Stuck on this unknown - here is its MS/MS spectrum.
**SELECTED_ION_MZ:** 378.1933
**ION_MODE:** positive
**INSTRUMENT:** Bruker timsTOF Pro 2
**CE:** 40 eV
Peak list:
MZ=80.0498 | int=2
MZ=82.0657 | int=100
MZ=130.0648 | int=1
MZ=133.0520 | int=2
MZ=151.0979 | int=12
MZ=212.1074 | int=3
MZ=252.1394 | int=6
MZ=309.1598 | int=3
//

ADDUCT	[M+H]+
FORMULA	C21H23N5O2
SMILES	c1cc(C)cc(Oc2ccc(NC(=O)CN3CCC(n4cncn4)C3)cc2)c1
